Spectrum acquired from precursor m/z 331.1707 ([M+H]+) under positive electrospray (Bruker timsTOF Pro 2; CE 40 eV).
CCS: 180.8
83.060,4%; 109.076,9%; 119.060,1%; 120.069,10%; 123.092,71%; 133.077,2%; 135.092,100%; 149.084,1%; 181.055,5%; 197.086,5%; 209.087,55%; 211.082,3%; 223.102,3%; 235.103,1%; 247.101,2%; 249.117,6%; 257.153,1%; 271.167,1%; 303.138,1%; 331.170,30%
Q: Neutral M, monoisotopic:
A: 330.1627
Q: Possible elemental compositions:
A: C16H22N6S (+2.3 ppm), C13H28F2N2OS2 (+7.0 ppm), C8H21ClF2N10 (+8.2 ppm), C18H22F4O (+8.3 ppm); 44 CHNOPSFCl formulas within 10 ppm
Q: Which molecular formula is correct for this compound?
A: C16H22N6S
Q: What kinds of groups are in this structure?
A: thioether; pyrrolidine; imidazole; pyrimidine
Q: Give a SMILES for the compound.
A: Cn1ccnc1C1CCN(c2cc(N3CCSCC3)ncn2)C1
